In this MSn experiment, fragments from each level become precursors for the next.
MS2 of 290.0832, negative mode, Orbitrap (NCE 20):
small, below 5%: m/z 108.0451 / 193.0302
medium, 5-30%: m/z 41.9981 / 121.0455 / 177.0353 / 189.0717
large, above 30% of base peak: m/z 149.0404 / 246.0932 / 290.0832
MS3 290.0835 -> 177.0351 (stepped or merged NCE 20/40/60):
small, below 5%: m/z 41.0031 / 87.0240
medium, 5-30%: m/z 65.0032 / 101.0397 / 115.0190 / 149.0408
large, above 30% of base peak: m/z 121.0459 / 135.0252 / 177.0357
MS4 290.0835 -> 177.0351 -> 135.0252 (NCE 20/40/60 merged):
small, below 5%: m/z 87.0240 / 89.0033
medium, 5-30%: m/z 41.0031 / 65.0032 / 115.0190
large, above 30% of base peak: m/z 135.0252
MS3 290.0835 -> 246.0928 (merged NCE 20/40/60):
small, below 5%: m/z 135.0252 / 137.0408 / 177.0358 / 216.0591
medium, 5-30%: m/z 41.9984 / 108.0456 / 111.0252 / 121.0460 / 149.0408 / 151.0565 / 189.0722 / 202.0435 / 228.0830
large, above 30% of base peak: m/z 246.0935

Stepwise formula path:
C15H13FNO4- -(CO2)-> C14H13FNO2-
1. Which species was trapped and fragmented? [M-H]-
2. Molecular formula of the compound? C15H14FNO4
3. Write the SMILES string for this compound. Cc1c(C(=O)N2CCCC2C(=O)O)oc2c(F)cccc12
